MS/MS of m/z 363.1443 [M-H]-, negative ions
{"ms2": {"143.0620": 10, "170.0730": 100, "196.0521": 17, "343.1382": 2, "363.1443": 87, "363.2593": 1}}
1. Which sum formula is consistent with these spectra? C18H19F3N4O
2. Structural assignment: CC1(C)C(C(F)(F)F)CCN1C(=O)Nc1cnc(-c2ccccc2)nc1
3. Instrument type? Bruker timsTOF Pro 2
4. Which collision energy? stepped 20/40/60 eV
5. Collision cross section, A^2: 186.2
